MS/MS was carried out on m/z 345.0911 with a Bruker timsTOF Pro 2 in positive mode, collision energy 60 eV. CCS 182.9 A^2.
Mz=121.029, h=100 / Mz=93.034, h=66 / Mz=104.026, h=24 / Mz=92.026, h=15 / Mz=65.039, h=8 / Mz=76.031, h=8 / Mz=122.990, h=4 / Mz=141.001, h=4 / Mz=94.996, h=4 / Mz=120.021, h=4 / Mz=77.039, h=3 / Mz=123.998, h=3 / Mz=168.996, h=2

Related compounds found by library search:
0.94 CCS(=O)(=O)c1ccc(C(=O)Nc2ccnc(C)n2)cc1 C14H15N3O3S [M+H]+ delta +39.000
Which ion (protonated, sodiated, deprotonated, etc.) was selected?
[M+H]+
Neutral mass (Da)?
344.0831
Anyone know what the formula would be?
C17H16N2O4S
Top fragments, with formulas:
141.001 C6H5O2S+; 122.990 C6H3OS+; 94.996 C5H3S+; 93.034 C6H5O+; 92.026 C6H4O+; 77.039 C6H5+; 76.031 C6H4+; 65.039 C5H5+
Structural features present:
sulfone; methoxy; benzene ring
Report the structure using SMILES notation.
CCS(=O)(=O)c1ccc(-c2nc(-c3ccccc3OC)no2)cc1
